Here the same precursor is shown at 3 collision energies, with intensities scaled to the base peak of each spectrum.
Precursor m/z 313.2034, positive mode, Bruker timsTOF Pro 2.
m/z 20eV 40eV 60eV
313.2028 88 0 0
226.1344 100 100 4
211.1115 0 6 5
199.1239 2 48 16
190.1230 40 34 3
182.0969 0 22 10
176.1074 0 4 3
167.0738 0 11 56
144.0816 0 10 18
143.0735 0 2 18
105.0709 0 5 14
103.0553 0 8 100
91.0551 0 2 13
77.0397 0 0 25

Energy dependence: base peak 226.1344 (C14H16N3+) at low CE -> 103.0553 (C8H7+) at high CE.
{"adduct": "[M+H]+", "fragments": "226.1344 C14H16N3+; 190.1230 C12H16NO+; 144.0816 C10H10N+; 143.0735 C10H9N+; 105.0709 C8H9+; 103.0553 C8H7+; 91.0551 C7H7+; 77.0397 C6H5+", "formula": "C18H24N4O", "smiles": "CCc1cc(NCC(c2ccccc2)N2CCOCC2)ncn1", "name": "6-ethyl-N-[2-(morpholin-4-yl)-2-phenylethyl]pyrimidin-4-amine"}
